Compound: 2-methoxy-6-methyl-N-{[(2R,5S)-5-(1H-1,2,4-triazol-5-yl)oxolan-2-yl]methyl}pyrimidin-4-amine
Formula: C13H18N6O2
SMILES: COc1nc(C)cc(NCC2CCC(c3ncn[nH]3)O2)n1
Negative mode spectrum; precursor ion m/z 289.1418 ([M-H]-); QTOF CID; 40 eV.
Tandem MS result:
ProductMz:
108.0560,138.0678,96.0203,164.0848,123.0434,120.0571,82.0391,161.0578,190.1014
RA:
100,19,12,7,7,5,4,3,3
